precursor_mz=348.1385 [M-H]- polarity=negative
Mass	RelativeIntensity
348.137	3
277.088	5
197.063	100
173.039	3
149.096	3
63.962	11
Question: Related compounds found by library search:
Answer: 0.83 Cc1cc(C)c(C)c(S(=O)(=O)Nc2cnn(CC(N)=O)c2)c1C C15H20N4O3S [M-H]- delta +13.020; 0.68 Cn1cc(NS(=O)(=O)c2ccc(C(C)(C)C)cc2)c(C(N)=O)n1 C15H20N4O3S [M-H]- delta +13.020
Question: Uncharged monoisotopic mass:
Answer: 349.1460
Question: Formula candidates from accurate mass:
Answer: C15H25F2N3S2 (-0.1 ppm), C17H23N3O3S (-0.7 ppm), C19H24ClNO3 (+3.7 ppm); 32 CHNOPSFCl formulas within 5 ppm
Question: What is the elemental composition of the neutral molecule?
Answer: C17H23N3O3S
Question: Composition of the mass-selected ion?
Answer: C17H22N3O3S-
Question: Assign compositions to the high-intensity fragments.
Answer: 63.962 O2S-
Question: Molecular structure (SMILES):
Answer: CC(C)(C)c1ccc(S(=O)(=O)Nc2cnn(C3CCOC3)c2)cc1
Question: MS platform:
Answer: Orbitrap ID-X
Question: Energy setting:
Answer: 60% (normalized)
